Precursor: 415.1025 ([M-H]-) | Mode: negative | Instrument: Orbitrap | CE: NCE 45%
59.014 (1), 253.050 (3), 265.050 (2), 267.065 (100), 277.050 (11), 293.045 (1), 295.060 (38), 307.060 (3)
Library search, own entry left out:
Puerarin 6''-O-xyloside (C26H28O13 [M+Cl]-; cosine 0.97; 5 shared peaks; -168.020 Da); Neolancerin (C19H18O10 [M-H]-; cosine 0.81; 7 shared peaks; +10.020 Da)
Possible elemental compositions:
C16H21ClN4O7 (-0.2 ppm), C16H25N4O3PS2 (-1.9 ppm), C21H20O9 (-2.3 ppm), C13H26FN4O4PS2 (-4.7 ppm); 116 CHNOPSFCl formulas within 5 ppm
From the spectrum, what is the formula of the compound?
C21H20O9
Major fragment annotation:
307.060 C18H11O5-, 295.060 C17H11O5-, 277.050 C17H9O4-, 267.065 C16H11O4-
Class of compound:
Isoflavonoid C-glycosides
What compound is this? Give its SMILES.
O=c1c(-c2ccc(O)cc2)coc2c(C3OC(CO)C(O)C(O)C3O)c(O)ccc12
So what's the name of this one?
Puerarin
Detected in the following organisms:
Pueraria montana, Pueraria tuberosa, Pueraria edulis, Pueraria calycina
